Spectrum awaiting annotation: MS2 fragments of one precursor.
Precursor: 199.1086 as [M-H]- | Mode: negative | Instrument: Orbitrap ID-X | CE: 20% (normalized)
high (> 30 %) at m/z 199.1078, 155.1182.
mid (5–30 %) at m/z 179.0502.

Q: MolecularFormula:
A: C9H16N2O3
Q: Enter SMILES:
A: C(=O)(O)C1CCCN(C(=O)N(C)C)C1
Q: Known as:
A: 1-(dimethylcarbamoyl)piperidine-3-carboxylic acid
